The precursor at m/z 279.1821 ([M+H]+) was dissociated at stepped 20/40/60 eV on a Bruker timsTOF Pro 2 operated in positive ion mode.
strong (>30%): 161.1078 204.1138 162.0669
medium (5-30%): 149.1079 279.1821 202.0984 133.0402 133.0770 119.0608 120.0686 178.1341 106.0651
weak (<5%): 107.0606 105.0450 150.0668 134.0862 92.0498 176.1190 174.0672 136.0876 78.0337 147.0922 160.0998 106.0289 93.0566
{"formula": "C14H22N4O2", "smiles": "CC(CO)NC(=O)NCc1ccc(N2CCCC2)nc1", "name": "3-(1-hydroxypropan-2-yl)-1-{[6-(pyrrolidin-1-yl)pyridin-3-yl]methyl}urea"}
